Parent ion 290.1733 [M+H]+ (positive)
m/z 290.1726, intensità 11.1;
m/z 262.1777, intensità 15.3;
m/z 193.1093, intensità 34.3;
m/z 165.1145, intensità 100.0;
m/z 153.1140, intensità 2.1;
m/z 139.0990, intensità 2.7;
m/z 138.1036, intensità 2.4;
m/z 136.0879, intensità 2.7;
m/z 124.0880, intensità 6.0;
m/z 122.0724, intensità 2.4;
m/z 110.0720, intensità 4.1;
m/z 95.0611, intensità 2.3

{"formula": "C13H19N7O", "smiles": "C1(=O)CN(Cc2ncnn2CC)CCN1c1cnn(C)c1", "name": "4-[(1-ethyl-1H-1,2,4-triazol-5-yl)methyl]-1-(1-methyl-1H-pyrazol-4-yl)piperazin-2-one", "instrument": "Bruker timsTOF Pro 2", "collision_energy": "stepped 20/40/60 eV", "ccs": "167.1"}
